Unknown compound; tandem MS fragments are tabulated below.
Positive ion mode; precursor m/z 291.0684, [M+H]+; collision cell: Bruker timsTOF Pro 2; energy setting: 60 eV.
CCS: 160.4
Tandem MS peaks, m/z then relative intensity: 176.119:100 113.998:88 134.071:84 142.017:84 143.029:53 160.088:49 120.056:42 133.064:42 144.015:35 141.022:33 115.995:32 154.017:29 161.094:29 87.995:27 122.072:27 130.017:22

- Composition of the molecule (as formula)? C10H15ClN4O2S
- Give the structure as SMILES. CC1CN(c2ncncc2Cl)CC1CS(N)(=O)=O
